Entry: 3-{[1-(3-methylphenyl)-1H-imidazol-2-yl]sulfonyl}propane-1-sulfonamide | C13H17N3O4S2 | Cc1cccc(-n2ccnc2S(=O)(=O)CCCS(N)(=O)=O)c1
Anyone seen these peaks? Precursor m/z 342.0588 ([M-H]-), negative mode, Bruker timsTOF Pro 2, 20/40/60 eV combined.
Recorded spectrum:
strong (>30%): [221.039 / 157.077]
medium (5-30%): [342.059 / 106.066]
weak (<5%): [130.066]
